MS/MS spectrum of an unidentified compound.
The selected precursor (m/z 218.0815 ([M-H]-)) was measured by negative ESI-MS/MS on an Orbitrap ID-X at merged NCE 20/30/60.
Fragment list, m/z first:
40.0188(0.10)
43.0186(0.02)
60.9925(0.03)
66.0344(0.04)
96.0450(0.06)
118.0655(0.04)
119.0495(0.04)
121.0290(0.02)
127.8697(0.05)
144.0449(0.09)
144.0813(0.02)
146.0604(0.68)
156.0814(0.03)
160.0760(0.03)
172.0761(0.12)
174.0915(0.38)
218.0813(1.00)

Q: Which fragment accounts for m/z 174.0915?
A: C11H12NO-
Q: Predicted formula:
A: C12H13NO3
Q: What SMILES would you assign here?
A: O=C(O)C1CCCN1C(=O)c1ccccc1
